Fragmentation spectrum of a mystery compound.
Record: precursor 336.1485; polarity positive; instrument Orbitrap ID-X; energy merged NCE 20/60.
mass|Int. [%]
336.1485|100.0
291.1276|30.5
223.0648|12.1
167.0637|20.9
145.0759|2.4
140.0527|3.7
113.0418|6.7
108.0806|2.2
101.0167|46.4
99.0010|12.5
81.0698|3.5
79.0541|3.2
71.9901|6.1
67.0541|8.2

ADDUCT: [M+H]+
FORMULA: C15H21N5O2S
SMILES: NC(=O)C1(O)CCN(c2nn3cc(C4CCCC4)nc3s2)CC1
